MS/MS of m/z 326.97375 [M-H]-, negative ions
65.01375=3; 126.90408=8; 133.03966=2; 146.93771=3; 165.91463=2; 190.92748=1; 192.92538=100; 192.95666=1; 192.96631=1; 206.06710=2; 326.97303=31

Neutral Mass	327.9821
Formula	C10H9IN4O
Fragments	192.92538 C3H2IN2-, 126.90408 I-
Diagnostic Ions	126.90408 = iodide
Rdbe	8
Smiles	O=C(NCc1ccccn1)c1[nH]ncc1I
Name	4-iodo-N-(2-pyridinylmethyl)-1H-pyrazole-3-carboxamide
Instrument	Orbitrap ID-X
Collision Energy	NCE 20
